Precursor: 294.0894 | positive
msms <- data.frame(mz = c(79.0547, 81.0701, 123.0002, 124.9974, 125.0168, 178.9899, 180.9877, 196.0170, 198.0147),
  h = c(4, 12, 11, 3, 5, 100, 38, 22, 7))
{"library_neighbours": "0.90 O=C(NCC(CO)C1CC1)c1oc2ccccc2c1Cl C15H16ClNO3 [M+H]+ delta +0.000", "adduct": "[M+H]+", "neutral_mass": "293.0819", "formula": "C15H16ClNO3", "fragments": "196.0170 C9H7ClNO2+; 178.9899 C9H4ClO2+; 125.0168 C7H6Cl+; 123.0002 C7H4Cl+; 81.0701 C6H9+", "rdbe": "8", "name": "3-chloro-N-(2-cyclopropyl-1-hydroxypropan-2-yl)-1-benzofuran-2-carboxamide", "smiles": "CC(CO)(NC(=O)c1oc2ccccc2c1Cl)C1CC1", "instrument": "Bruker timsTOF Pro 2", "collision_energy": "40 eV", "ccs": "165.3"}
